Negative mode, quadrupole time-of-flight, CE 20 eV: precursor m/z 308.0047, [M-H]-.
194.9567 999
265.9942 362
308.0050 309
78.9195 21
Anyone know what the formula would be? C12H12BrN3O2
Give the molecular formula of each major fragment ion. 265.9942 C10H9BrN3O-; 194.9567 C7H4BrN2-
Is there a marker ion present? 78.9195 = bromide
What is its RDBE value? 8
Does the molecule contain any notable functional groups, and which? amide; nitrile; benzene ring; aryl bromide
Tentative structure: c1cc(NC(=O)C(C)NC(C)=O)cc(C#N)c1Br
